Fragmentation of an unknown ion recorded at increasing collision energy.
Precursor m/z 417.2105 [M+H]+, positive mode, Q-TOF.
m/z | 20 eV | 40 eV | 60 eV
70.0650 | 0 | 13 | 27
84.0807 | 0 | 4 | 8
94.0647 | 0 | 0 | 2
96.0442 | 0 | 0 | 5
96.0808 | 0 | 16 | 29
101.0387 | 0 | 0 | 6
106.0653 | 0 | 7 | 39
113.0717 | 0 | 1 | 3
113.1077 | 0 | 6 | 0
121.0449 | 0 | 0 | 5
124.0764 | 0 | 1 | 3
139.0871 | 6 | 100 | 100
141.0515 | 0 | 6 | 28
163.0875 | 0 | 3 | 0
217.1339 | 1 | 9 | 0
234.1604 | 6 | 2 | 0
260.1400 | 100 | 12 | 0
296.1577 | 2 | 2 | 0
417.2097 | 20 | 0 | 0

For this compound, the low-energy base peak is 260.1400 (C14H18N3O2+) and the high-energy base peak is 139.0871 (C7H11N2O+).
formula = C22H26F2N4O2
name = 2-[4-({[1-(3,4-difluorophenyl)ethyl]carbamoyl}amino)piperidin-1-yl]-N-phenylacetamide
smiles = c1ccccc1NC(=O)CN1CCC(NC(=O)NC(C)c2ccc(F)c(F)c2)CC1
